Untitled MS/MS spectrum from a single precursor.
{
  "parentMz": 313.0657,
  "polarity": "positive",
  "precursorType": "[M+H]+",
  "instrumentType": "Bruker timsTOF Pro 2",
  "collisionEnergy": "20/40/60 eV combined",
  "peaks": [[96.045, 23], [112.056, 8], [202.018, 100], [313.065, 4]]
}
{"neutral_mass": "312.0580", "fragments": "202.018 C7H8NO4S+, 112.056 C6H7FN+", "formula": "C13H13FN2O4S", "smiles": "Cc1cc(CS(=O)(=O)CC(=O)Nc2ccccc2F)no1"}
